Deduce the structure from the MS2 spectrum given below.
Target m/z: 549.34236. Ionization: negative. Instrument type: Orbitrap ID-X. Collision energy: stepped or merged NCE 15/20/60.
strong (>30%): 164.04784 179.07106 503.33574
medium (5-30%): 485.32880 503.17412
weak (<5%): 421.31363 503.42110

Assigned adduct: [M+HCOO]-. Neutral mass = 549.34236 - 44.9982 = 504.3442 Da.
Filtering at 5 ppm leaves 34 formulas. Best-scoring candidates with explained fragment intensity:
C28H50F2O3S -1.4 ppm, 94%
C24H41FN10O -1.4 ppm, 94%
C30H48O6 -1.8 ppm, 92%
C26H44F4N4O -1.9 ppm, 94%
C28H47F3O4 +3.0 ppm, 94%
Parsimony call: C30H48O6 (-1.8 ppm, RDBE 7) beats C28H47F3O4, which covers the fragments equally but needs more heteroatom kinds.
Explained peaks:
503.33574 C30H47O6-, loss of formic acid from the adduct (CH2O2)
485.32880 C30H45O5-, loss of CH4O3
Classification: Triterpenoids
Natural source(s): Rubus coreanus, Rosa laevigata and others
Spectrum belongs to Myrianthic acid (C30H48O6); structure given as CC1CCC2(C(=O)O)CCC3(C)C(=CCC4C5(C)CC(O)C(O)C(C)(CO)C5CCC43C)C2C1(C)O.
Spatial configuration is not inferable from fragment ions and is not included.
